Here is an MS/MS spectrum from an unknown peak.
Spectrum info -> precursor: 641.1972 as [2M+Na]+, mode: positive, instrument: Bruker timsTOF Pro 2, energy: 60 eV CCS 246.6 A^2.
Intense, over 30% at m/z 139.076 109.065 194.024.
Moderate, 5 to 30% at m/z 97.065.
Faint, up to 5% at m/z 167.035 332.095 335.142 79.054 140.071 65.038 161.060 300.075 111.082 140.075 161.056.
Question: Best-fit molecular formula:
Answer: C15H19NO4S
Question: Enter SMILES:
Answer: COCC(NS(=O)(=O)c1ccc(C)cc1)c1ccc(C)o1
